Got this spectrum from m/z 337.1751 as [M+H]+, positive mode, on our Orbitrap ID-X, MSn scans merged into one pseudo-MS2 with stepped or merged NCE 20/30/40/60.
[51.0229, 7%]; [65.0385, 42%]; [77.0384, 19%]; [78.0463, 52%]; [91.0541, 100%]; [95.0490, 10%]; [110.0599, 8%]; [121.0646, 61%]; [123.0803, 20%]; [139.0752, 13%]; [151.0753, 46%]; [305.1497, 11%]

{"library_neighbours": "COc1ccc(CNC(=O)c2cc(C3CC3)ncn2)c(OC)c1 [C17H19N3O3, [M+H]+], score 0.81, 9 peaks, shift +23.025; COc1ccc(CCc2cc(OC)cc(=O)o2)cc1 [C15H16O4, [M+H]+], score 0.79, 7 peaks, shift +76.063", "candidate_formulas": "C11H25N6O4P (+1.0 ppm), C17H24N2O5 (-2.1 ppm), C10H24N8O3S (-4.1 ppm); 17 CHNOPSFCl formulas within 5 ppm", "formula": "C17H24N2O5", "fragments": "121.0646 C8H9O+; 91.0541 C7H7+; 78.0463 C6H6+", "smiles": "COCCN1CC(C(=O)NCc2cc(OC)ccc2OC)CC1=O", "name": "N-(2,5-DIMETHOXYBENZYL)-1-(2-METHOXYETHYL)-5-OXO-3-PYRROLIDINECARBOXAMIDE"}
